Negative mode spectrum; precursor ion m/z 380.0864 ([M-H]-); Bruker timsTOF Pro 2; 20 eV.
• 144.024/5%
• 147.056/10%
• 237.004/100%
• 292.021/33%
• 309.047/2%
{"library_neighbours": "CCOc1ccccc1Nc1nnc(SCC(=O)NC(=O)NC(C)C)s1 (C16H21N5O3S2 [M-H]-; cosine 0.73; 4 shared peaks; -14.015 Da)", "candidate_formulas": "C15H25ClNO4PS (+1.7 ppm), C21H17FNO3P (+1.8 ppm), C15H19N5O3S2 (+2.0 ppm), C13H20ClF4NO5 (-7.7 ppm), C13H24ClF3NO2PS (+8.1 ppm); 150 CHNOPSFCl formulas within 10 ppm", "formula": "C15H19N5O3S2", "precursor_ion": "C15H18N5O3S2-", "fragments": "292.021 C12H10N3O2S2-", "smiles": "CCNC(=O)NC(=O)C(C)Sc1nnc(Nc2ccccc2OC)s1", "name": "3-ethyl-1-[2-({5-[(2-methoxyphenyl)amino]-1,3,4-thiadiazol-2-yl}sulfanyl)propanoyl]urea"}
